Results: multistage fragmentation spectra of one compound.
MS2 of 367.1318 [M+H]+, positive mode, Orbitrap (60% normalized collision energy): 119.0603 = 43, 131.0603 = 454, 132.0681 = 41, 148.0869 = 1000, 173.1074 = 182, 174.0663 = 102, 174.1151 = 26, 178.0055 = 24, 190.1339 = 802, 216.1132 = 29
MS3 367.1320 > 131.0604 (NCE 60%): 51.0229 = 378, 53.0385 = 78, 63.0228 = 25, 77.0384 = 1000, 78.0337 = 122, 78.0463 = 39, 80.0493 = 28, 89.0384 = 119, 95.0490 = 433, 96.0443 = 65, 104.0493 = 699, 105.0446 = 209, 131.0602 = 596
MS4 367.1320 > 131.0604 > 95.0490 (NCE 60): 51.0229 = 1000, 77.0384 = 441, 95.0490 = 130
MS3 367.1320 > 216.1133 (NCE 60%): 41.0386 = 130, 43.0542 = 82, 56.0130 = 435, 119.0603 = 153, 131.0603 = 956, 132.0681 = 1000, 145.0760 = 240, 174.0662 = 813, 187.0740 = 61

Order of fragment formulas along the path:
C20H20ClN4O+ -(C12H13ClN2O)-> C8H7N2+
C20H20ClN4O+ -(C8H6ClN)-> C12H14N3O+
Formula	C20H19ClN4O
Name	5-CHLORO-N-[(1-PROPYL-1H-1,3-BENZODIAZOL-5-YL)METHYL]-1H-INDOLE-2-CARBOXAMIDE
Smiles	CCCn1cnc2cc(CNC(=O)c3cc4cc(Cl)ccc4[nH]3)ccc21
